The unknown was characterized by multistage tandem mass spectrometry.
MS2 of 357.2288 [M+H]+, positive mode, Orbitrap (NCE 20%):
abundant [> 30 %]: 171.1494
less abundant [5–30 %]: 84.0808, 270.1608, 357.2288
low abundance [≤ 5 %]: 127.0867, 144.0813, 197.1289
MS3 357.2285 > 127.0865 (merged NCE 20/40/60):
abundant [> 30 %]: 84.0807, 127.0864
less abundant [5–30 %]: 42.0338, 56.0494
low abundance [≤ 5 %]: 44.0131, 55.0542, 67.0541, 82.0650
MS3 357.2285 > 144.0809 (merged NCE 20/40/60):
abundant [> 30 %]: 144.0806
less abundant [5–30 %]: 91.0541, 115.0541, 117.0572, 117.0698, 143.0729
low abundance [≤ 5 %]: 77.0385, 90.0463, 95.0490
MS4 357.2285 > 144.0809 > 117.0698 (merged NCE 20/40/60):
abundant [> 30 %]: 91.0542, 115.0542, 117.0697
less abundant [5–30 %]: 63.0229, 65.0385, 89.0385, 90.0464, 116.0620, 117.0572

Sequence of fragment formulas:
C20H29N4O2+ -(C14H18N2O)-> C6H11N2O+
C20H29N4O2+ -(C10H19N3O2)-> C10H10N+ -(CHN)-> C9H9+
Question: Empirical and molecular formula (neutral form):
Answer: C20H28N4O2
Question: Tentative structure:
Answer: O=C(NCCc1c[nH]c2ccccc12)N1CCCC1CN1CCOCC1
